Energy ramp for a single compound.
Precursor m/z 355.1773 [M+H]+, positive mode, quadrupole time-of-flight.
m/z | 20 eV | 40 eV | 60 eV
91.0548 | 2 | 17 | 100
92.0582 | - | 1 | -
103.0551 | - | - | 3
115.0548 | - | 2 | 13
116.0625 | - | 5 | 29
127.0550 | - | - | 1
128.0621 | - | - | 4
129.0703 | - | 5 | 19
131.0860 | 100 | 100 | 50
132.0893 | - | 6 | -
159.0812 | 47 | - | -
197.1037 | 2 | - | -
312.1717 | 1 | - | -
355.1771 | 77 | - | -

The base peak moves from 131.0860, C10H11+, at the lowest energy to 91.0548, C7H7+, at the highest.
Which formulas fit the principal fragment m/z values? 159.0812 C11H11O+, 131.0860 C10H11+, 129.0703 C10H9+, 116.0625 C9H8+, 115.0548 C9H7+, 91.0548 C7H7+
Anyone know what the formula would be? C19H22N4O3
Any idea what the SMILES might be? Cc1ccccc1C1(C(=O)N2CC3COCC3(c3nnc(N)o3)C2)CC1
